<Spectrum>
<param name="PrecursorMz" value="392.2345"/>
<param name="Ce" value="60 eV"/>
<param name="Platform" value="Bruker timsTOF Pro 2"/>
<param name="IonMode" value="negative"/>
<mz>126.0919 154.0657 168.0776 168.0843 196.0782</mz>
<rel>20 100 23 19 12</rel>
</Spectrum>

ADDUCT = [M-H]-
FORMULA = C24H31N3O2
SMILES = CC(CC(=O)NC(C)c1ccc(-c2ccncc2)cc1)NC(=O)C1CCCCC1
